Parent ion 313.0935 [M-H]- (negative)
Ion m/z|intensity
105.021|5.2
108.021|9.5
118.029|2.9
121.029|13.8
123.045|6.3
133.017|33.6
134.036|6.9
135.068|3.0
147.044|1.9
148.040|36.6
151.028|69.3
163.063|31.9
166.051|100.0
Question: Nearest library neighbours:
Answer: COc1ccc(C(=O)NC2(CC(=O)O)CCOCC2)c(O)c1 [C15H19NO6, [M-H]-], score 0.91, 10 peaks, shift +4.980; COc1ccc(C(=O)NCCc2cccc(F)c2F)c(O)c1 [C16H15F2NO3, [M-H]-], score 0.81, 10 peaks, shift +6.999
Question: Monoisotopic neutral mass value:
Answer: 314.1015
Question: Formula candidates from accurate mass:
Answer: C15H14N4O4 (-2.3 ppm), C8H19FN6O2S2 (+4.1 ppm), C18H16ClFN2 (+6.9 ppm), C18H13F3N2 (-7.3 ppm), C12H17F3O6 (+9.7 ppm); 54 CHNOPSFCl formulas within 10 ppm
Question: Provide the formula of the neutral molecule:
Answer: C15H14N4O4
Question: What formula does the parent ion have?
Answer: C15H13N4O4-
Question: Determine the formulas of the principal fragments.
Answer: 166.051 C8H8NO3-, 163.063 C7H7N4O-, 148.040 C8H6NO2-, 134.036 C6H4N3O-, 123.045 C7H7O2-, 121.029 C7H5O2-, 108.021 C4H2N3O-, 105.021 C4HN4-
Question: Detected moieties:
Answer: amide; phenol; methoxy; benzene ring; furan
Question: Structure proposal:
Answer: c1(-c2ccco2)n[nH]c(CNC(=O)c2ccc(OC)cc2O)n1
Question: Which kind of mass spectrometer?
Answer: Bruker timsTOF Pro 2
Question: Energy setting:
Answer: 40 eV
Question: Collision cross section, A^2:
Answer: 186.7
